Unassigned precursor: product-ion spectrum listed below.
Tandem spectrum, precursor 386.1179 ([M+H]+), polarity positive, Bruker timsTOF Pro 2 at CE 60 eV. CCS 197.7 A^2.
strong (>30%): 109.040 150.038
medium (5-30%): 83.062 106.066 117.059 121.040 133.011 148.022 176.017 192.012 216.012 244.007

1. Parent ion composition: C19H20N3O4S+
2. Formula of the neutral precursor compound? C19H19N3O4S
3. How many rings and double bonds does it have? 12
4. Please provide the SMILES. Cc1c(C(=O)Nc2ccc3sc(C(=O)O)cc3c2)cnn1C1CCOCC1
5. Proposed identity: 5-[5-methyl-1-(oxan-4-yl)-1H-pyrazole-4-amido]-1-benzothiophene-2-carboxylic acid
